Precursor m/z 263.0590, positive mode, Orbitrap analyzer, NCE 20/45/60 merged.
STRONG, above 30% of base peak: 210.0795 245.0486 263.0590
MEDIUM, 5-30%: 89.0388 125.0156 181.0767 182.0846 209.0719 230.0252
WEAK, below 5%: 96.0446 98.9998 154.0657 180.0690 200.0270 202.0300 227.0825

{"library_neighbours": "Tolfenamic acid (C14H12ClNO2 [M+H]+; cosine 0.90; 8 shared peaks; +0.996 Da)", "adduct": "[M+H]+", "neutral_mass": "262.0509", "formula": "C13H11ClN2O2", "fragments": "245.0486 C13H10ClN2O+, 230.0252 C12H7ClN2O+, 210.0795 C13H10N2O+, 209.0719 C13H9N2O+, 182.0846 C12H10N2+, 181.0767 C12H9N2+, 125.0156 C7H6Cl+, 89.0388 C7H5+", "diagnostic_ions": "125.0156 = chlorobenzyl", "rdbe": "9", "smiles": "Cc1c(Cl)cccc1Nc1ncccc1C(=O)O", "name": "Clonixin"}
